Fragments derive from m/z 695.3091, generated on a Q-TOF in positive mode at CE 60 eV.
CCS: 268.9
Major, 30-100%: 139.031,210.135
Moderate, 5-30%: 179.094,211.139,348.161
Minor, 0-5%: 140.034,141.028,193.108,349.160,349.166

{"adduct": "[2M+H]+", "formula": "C17H22ClN5O", "smiles": "CNC(=O)c1nc(C2CCN(C(C)c3ccccc3Cl)CC2)n[nH]1"}
